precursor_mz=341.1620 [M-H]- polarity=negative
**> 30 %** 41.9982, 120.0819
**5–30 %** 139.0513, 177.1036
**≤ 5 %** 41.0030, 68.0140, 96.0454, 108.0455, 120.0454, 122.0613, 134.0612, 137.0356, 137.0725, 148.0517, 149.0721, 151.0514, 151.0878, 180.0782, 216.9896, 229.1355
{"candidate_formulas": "C18H22N4O3 (+0.3 ppm), C13H23ClN8O (+2.8 ppm), C12H23N8O2P (+3.3 ppm), C13H31ClN4S2 (+4.1 ppm), C15H28F2O4S (+4.8 ppm); 25 CHNOPSFCl formulas within 5 ppm", "formula": "C18H22N4O3", "fragments": "177.1036 C10H13N2O-; 139.0513 C6H7N2O2-; 120.0819 C8H10N-; 41.9982 CNO-; 41.0030 C2HO-", "groups": "amide, tertiary amine, benzene ring, pyrrolidine, pyrimidine", "smiles": "Cc1cc(C)cc(NC(=O)CN2CCC(c3cc(=O)[nH]c(=O)[nH]3)C2)c1", "instrument": "Orbitrap ID-X", "collision_energy": "NCE 60%"}
